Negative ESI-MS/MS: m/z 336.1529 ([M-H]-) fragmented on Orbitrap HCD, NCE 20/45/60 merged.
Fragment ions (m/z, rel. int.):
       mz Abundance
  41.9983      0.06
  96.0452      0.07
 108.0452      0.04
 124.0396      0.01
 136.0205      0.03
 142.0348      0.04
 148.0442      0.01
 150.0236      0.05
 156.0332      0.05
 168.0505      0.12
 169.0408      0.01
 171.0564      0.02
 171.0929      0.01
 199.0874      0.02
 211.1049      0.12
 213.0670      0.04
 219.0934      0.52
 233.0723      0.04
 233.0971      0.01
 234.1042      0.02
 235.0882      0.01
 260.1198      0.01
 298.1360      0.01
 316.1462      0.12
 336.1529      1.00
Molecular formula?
C17H21F2N3O2
Any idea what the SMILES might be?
O=C1CCCC(C(=O)Nc2cc(F)c(F)cc2N2CCCCC2)N1
